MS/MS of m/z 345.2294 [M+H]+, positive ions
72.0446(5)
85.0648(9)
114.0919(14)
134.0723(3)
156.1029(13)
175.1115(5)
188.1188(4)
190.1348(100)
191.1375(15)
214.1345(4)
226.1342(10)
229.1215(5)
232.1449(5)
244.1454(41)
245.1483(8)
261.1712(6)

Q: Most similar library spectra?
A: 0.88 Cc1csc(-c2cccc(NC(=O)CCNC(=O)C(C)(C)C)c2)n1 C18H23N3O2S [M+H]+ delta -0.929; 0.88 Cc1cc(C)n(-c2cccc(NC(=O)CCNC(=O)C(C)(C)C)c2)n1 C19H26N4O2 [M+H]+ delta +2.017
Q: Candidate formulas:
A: C19H28N4O2 (+2.6 ppm), C13H30F2N4O4 (-4.0 ppm), C14H29ClN8 (+5.1 ppm), C14H26F2N8 (-7.9 ppm); 22 CHNOPSFCl formulas within 10 ppm
Q: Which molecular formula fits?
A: C19H28N4O2
Q: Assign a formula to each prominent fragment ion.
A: 261.1712 C14H21N4O+, 244.1454 C14H18N3O+, 226.1342 C14H16N3+, 190.1348 C11H16N3+, 156.1029 C8H14NO2+, 114.0919 C6H12NO+, 85.0648 C5H9O+, 72.0446 C3H6NO+
Q: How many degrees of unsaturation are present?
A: 8
Q: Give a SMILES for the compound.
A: CC(C)(C)C(=O)NCCC(=O)Nc1ccc2[nH]c(C(C)(C)C)nc2c1
Q: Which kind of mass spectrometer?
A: Bruker timsTOF Pro 2
Q: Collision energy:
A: 40 eV
Q: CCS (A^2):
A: 199.7
